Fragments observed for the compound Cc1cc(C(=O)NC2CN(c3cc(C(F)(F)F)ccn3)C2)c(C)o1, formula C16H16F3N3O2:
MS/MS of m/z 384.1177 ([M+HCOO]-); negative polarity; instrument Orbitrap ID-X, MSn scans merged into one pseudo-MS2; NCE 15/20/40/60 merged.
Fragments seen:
# BIG PEAKS [over 30%]
44.998 / 138.056 [C7H8NO2-] / 338.112 [C16H15F3N3O2-]
# MID-SIZE PEAKS [5 to 30%]
161.033 [C6H4F3N2-] / 164.071 [C9H10NO2-] / 167.042 [C8H5F2N2-] / 185.033 [C8H4F3N2-] / 187.049 [C8H6F3N2-]
